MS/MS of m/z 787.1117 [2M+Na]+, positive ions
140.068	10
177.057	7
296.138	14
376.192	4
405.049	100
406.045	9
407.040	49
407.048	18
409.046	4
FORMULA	C16H16Cl2N4O3
SMILES	Cc1noc(C2CCCN(C(=O)C(=O)Nc3cccc(Cl)c3Cl)C2)n1
INSTRUMENT	Bruker timsTOF Pro 2
COLLISION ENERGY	stepped 20/40/60 eV
CCS	256.5
